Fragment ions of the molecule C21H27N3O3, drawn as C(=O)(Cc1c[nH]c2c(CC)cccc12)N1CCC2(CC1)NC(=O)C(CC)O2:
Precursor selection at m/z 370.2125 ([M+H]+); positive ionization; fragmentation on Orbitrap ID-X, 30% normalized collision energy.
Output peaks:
70.0648 365
82.0648 858
86.0597 141
156.1017 281
158.0963 999
168.1020 115
185.1286 271
186.0911 74
187.1227 28
198.0916 40
199.1231 122
203.1183 68
215.1182 160
267.1494 28
285.1624 42
